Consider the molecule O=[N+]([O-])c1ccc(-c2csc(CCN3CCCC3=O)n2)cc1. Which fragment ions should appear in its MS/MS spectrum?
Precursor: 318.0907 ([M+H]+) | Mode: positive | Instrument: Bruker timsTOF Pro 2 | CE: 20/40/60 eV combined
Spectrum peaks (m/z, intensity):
233.039 100
187.046 63
134.019 40
318.091 23
86.061 8
175.045 5
186.038 3
203.040 2
